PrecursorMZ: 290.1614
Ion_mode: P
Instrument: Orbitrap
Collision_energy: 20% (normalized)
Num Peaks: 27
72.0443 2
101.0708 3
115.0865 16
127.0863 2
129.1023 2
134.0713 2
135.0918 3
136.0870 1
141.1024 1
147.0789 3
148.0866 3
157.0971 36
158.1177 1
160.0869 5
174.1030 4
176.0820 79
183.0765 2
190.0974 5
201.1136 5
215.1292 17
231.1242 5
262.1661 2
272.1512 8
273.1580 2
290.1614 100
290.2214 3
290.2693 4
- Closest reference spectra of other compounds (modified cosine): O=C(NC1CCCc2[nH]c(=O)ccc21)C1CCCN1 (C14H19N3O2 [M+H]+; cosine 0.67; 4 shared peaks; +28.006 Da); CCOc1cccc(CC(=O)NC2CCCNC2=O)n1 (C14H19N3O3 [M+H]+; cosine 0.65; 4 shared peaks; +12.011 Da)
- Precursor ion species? [M+H-H2O]+
- Monoisotopic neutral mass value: 307.1644
- Formulas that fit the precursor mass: C14H21N5O3 (+0.8 ppm), C12H23F2N5S (+1.5 ppm), C14H29NO2S2 (+2.3 ppm), C12H26N3O4P (-4.6 ppm); 6 CHNOPSFCl formulas within 5 ppm
- Formula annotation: C14H21N5O3
- Major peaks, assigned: 215.1292 C12H15N4+; 176.0820 C9H10N3O+; 115.0865 C5H11N2O+
- how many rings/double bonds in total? 7
- Annotated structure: CNC(=O)CN1CCCN(c2nccc(C)c2[N+](=O)[O-])CC1
